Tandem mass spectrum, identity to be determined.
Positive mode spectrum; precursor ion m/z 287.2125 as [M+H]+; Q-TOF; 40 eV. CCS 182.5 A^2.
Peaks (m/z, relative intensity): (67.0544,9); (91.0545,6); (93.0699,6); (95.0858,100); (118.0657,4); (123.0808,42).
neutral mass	286.2045
precursor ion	C18H27N2O+
fragments	123.0808 C8H11O+; 95.0858 C7H11+; 93.0699 C7H9+; 91.0545 C7H7+; 67.0544 C5H7+
diagnostic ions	91.0545 = benzyl/tropylium
formula	C18H26N2O
rdbe	7
groups	amide; tertiary amine; benzene ring
smiles	C1CCC2(C(=O)NCc3ccc(CN(C)C)cc3)CC2C1
